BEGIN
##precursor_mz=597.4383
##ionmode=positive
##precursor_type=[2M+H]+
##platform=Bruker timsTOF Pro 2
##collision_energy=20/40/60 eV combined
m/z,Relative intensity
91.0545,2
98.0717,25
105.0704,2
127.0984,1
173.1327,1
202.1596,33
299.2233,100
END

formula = C18H26N4
precursor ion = C36H53N8+
fragments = 299.2233 C18H27N4+, 202.1596 C14H20N+, 98.0717 C4H8N3+
smiles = CCn1cnnc1CNC1CCC(C)(c2ccccc2)CC1
